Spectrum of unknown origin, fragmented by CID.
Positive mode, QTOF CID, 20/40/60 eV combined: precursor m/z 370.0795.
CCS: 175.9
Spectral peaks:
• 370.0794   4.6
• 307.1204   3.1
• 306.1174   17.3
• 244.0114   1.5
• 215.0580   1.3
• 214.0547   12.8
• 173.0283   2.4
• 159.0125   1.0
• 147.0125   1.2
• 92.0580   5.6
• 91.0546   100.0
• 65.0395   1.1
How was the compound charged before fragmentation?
[M+H]+
Monoisotopic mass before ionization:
369.0714
Base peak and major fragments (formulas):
214.0547 C9H10ClFN3+; 91.0546 C7H7+
For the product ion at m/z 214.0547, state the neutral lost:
C7H8O2S
What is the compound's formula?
C16H17ClFN3O2S
Substructures:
aniline nitrogen; sulfonamide; benzene ring; pyridine; piperazine; aryl fluoride; aryl chloride
What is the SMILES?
O=S(=O)(Cc1ccccc1)N1CCN(c2ncc(Cl)cc2F)CC1
Which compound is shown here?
1-(5-chloro-3-fluoropyridin-2-yl)-4-phenylmethanesulfonylpiperazine
